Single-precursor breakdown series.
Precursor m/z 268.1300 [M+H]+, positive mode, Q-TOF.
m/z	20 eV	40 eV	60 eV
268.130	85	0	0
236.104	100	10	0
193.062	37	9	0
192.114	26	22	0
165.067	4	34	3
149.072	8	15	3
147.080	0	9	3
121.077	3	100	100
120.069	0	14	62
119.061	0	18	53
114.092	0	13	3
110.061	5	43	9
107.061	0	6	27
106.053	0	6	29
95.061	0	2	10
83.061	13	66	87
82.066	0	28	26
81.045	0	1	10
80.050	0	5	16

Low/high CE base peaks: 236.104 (C11H14N3O3+) / 121.077 (C7H9N2+).
1. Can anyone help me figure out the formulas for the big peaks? 236.104 C11H14N3O3+; 193.062 C9H9N2O3+; 192.114 C10H14N3O+; 165.067 C8H9N2O2+; 149.072 C8H9N2O+; 121.077 C7H9N2+; 120.069 C7H8N2+; 119.061 C7H7N2+
2. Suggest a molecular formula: C12H17N3O4
3. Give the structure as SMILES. COCCN1C(=O)CC(C(=O)O)C1c1nccn1C
